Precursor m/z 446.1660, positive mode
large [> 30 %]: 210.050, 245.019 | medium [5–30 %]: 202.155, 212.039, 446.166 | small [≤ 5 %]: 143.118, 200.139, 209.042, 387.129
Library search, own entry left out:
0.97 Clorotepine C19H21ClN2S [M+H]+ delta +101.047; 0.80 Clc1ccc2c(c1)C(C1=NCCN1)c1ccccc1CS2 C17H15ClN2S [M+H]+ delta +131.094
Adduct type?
[M+H]+
Which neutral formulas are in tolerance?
C23H28ClN3O2S (-0.8 ppm), C15H30Cl2FN7OS (-1.4 ppm), C18H22F3N5O5 (+3.2 ppm), C18H30F3NO4S2 (+4.2 ppm), C15H26F3N5O5S (-4.4 ppm); 103 CHNOPSFCl formulas within 5 ppm
Candidate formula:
C23H28ClN3O2S
Fragmentation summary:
245.019 C14H10ClS+, 212.039 C14H9Cl+, 210.050 C14H10S+
double_bond_equivalents:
11
Which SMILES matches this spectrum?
N1(CCOC2Cc3cc(Cl)ccc3Sc3ccccc32)CCN(CCC(N)=O)CC1
Instrument:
Orbitrap ID-X
Collision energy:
stepped or merged NCE 20/30/60
